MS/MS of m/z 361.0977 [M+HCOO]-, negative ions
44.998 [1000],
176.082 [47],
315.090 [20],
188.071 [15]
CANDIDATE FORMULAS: C15H16N4O2S (+0.3 ppm), C12H23ClFO4P (-3.7 ppm), C14H20O6S (+4.5 ppm); 29 CHNOPSFCl formulas within 5 ppm
FORMULA: C15H16N4O2S
GROUPS: urea, furan, thiophene, pyrazole
SMILES: Cn1nccc1-c1ccc(CNC(=O)NCc2cccs2)o1
INSTRUMENT: Orbitrap ID-X
COLLISION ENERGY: NCE 20
